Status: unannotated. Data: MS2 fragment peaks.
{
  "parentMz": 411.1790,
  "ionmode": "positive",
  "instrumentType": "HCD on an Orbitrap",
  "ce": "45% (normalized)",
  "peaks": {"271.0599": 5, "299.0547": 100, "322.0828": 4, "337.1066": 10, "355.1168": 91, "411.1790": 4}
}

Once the [M+H]+ adduct is accounted for, M = 411.1790 - 1.0073 = 410.1717 Da.
The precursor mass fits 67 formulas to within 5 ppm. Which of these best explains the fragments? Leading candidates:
C23H21F3N4 -0.3 ppm, 100%
C19H27ClN4O4 -0.9 ppm, 100%
C18H27FN6S2 -1.3 ppm, 100%
C24H26O6 -3.0 ppm, 100%
Result: C24H26O6 (-3.0 ppm, RDBE 12). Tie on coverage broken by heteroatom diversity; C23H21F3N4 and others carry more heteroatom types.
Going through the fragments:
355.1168 C20H19O6+, loss of butene (C4H8)
337.1066 C20H17O5+, loss of C4H10O
322.0828 C19H14O5+, loss of C5H13O
299.0547 C16H11O6+, loss of C8H16
271.0599 C15H11O5+, loss of C9H16O
Interpreted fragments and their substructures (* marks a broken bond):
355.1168 *Cc1c(OC)c(O)cc2oc3cc4c(c(O)c3c(=O)c12)CCC(C)(C)O4
This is 3-isomangostin (C24H26O6): COc1c(O)cc2oc3cc4c(c(O)c3c(=O)c2c1CC=C(C)C)CCC(C)(C)O4
What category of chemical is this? Organoheterocyclic compounds > Benzopyrans
